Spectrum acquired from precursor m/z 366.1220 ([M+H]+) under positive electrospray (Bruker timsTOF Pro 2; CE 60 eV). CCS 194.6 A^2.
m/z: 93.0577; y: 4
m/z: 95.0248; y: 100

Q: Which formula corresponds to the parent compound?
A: C17H20ClN3O4
Q: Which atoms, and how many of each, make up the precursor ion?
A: C17H21ClN3O4+
Q: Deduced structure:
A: CCC(CC)n1nccc1C(=O)Nc1ccc(OCC(=O)O)c(Cl)c1
